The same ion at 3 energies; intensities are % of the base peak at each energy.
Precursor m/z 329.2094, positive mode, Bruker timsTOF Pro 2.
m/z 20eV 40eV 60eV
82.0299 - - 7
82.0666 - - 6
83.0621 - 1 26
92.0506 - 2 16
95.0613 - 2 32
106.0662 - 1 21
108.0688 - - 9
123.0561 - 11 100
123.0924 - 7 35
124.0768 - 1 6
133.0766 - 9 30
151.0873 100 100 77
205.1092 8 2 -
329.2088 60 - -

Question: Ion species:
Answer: [M+H]+
Question: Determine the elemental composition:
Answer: C17H24N6O
Question: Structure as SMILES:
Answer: C1CCN(C(=O)c2cn(C)nc2C(C)C)CC1c1ccnc(N)n1
